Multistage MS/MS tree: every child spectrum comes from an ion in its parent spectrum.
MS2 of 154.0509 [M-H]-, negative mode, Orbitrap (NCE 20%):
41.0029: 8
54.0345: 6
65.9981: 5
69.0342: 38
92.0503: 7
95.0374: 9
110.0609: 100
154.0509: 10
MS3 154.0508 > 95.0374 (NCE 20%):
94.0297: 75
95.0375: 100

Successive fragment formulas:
C7H8NO3- -(C2H3O2)-> C5H5NO-
- Molecular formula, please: C7H9NO3
- Deduced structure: CCc1onc(C)c1C(=O)O
